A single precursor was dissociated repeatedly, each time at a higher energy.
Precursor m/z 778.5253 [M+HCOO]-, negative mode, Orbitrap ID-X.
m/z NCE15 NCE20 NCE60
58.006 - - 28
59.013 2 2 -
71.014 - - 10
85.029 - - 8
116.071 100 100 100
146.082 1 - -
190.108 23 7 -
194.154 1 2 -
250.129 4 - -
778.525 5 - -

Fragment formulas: 190.108 C8H16NO4-; 116.071 C5H10NO2-; 71.014 C3H3O2-
Formula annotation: C41H71N3O8
Ontology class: Organic oxygen compounds > Organooxygen compounds
SMILES: CCC1OC(=O)CC(O)C(C)C(OC2OC(C)C(O)C(N(C)C)C2O)C(CCN2CCCCC2)CC(C)C(=O)C=CC(C)=CC1CN1CCCCC1
Identify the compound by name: Tildipirosin
